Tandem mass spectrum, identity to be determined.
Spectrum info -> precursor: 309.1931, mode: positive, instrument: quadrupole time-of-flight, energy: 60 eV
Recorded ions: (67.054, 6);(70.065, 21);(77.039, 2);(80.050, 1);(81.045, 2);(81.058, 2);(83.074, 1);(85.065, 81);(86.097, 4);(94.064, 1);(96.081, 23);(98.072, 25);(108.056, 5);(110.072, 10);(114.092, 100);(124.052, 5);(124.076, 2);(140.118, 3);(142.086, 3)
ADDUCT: [M+H]+
PRECURSOR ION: C15H25N4O3+
FRAGMENTS: 114.092 C6H12NO+, 98.072 C4H8N3+, 85.065 C5H9O+
FORMULA: C15H24N4O3
RDBE: 6
GROUPS: amide; lactam; alcohol; pyrazole
SMILES: Cc1cc(NC(=O)CN2CCCCC(O)C2=O)nn1C(C)C
